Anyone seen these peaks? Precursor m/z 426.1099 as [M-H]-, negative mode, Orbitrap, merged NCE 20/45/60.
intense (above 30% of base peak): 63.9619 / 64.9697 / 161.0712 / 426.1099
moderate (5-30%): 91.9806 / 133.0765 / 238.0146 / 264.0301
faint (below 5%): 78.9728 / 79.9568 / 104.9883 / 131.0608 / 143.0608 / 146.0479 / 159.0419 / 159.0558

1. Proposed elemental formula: C19H20F3N3O3S
2. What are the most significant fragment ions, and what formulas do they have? 161.0712 C9H9N2O-; 133.0765 C8H9N2-; 91.9806 CH2NO2S-; 64.9697 HO2S-; 63.9619 O2S-
3. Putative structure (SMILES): Cc1nn(CCNS(=O)(=O)Cc2ccc(C(F)(F)F)cc2)c(C)c1-c1ccco1
